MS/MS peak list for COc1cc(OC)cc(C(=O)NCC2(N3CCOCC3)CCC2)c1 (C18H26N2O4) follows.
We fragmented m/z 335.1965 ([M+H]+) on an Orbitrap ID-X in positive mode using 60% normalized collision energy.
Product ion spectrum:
strong (>30%): 155.0705 165.0550
medium (5-30%): 88.0757 119.0858 122.0363 125.0598 126.0915 137.0596
